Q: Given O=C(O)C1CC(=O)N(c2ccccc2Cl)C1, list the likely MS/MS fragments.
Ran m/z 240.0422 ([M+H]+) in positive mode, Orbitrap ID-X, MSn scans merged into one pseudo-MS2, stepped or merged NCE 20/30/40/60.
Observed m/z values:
m/z 51.023 intensidad 215 = C4H3+
m/z 53.038 intensidad 37 = C4H5+
m/z 75.023 intensidad 32 = C6H3+
m/z 77.038 intensidad 130 = C6H5+
m/z 95.049 intensidad 377
m/z 104.049 intensidad 39 = C7H6N+
m/z 105.057 intensidad 38 = C7H7N+
m/z 130.065 intensidad 47 = C9H8N+
m/z 138.010 intensidad 77 = C7H5ClN+
m/z 139.006 intensidad 25
m/z 140.026 intensidad 999 = C7H7ClN+
m/z 194.037 intensidad 170 = C10H9ClNO+
m/z 240.042 intensidad 228 = C11H11ClNO3+
